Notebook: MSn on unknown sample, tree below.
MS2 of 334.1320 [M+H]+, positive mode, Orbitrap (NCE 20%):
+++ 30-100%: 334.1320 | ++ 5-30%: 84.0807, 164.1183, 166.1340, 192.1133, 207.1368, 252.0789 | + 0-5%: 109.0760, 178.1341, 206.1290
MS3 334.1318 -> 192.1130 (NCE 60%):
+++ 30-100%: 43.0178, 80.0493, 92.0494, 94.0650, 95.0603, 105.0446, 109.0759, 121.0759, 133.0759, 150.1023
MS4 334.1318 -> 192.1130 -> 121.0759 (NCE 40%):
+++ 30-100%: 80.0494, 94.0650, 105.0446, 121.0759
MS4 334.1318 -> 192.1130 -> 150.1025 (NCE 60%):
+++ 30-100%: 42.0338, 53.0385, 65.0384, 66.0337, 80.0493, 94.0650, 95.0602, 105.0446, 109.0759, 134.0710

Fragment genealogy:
C17H21ClN3O2+ -(C7H7ClO)-> C10H14N3O+ -(C3H5NO)-> C7H9N2+
C17H21ClN3O2+ -(C7H7ClO)-> C10H14N3O+ -(C2H2O)-> C8H12N3+
- Which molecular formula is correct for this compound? C17H20ClN3O2
- What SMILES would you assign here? C1CC(c2cnn(C)c2)CCN1C(=O)COc1ccccc1Cl
